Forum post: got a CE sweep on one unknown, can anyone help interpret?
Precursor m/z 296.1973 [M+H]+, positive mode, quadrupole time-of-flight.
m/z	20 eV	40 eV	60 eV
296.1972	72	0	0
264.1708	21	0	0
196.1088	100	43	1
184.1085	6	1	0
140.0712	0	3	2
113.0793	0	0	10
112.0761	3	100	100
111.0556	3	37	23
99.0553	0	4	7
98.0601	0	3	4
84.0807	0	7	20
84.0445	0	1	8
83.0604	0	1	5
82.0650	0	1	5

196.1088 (C9H14N3O2+) rules the low-energy spectrum, and 112.0761 (C6H10NO+) rules the high-energy one.
Q: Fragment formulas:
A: 264.1708 C14H22N3O2+; 196.1088 C9H14N3O2+; 112.0761 C6H10NO+; 111.0556 C5H7N2O+; 84.0807 C5H10N+
Q: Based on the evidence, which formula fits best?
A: C15H25N3O3
Q: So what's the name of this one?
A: (2R,6R)-4-[2-(1-methoxycyclobutyl)ethyl]-2-methyl-6-(5-methyl-1,3,4-oxadiazol-2-yl)morpholine
Q: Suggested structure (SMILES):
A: COC1(CCN2CC(C)OC(c3nnc(C)o3)C2)CCC1
